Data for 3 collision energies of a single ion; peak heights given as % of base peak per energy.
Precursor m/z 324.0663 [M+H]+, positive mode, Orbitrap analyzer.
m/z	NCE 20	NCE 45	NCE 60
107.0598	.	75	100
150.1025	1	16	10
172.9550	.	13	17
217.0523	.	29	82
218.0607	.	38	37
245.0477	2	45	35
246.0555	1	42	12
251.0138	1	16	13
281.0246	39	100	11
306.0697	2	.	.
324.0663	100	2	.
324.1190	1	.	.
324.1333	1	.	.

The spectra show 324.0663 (C15H16Cl2N3O+) as the strongest signal at low energy, with 107.0598 (C6H7N2+) taking its place at high energy.
MolecularFormula:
C15H15Cl2N3O
SMILES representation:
Cc1cnc(C(=CN(C)C)C(=O)c2ccc(Cl)cc2Cl)[nH]1
